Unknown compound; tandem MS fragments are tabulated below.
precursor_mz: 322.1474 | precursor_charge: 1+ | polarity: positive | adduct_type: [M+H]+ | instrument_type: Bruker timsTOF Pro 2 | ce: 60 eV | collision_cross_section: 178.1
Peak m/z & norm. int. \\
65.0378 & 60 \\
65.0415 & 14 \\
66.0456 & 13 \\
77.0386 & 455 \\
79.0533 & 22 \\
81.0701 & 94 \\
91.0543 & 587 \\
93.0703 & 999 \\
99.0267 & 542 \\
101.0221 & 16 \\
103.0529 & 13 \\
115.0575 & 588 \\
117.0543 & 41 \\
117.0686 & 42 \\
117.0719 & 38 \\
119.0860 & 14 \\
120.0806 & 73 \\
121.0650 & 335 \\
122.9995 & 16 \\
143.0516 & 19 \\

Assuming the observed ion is [M+H]+, M is 322.1474 - 1.0073 = 321.1401 Da.
Entry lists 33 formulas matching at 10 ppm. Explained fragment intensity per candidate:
C17H23NO3S +0.8 ppm, 100%
C11H24N5O2PS +4.0 ppm, 100%
C10H20FN7O2S +5.6 ppm, 100%
C15H20FN5S -6.9 ppm, 99%
C13H19N7OS +9.2 ppm, 99%
Tie-break: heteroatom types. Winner C17H23NO3S (+0.8 ppm, RDBE 7); runner-up C11H24N5O2PS needs more element kinds.
Interpretation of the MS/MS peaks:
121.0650 C8H9O+, loss of C9H15NO2S
120.0806 C8H10N+, loss of C9H14O3S
115.0575 C6H11S+, loss of C11H13NO3
99.0267 C5H7S+, loss of C12H17NO3
93.0703 C7H9+, loss of C10H15NO3S
91.0543 C7H7+, loss of C10H17NO3S; benzyl/tropylium
81.0701 C6H9+, loss of C11H15NO3S
77.0386 C6H5+, loss of C11H19NO3S; phenyl
65.0378 C5H5+, loss of C12H19NO3S
Fragment-to-structure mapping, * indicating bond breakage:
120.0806 *NC(*)c1ccccc1C
115.0575 *CC1CCSCC1
99.0267 *C1CCSCC1
93.0703 *c1ccccc1C
Note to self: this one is Cc1ccccc1C(CC(=O)O)NC(=O)CC1CCSCC1, C17H23NO3S.
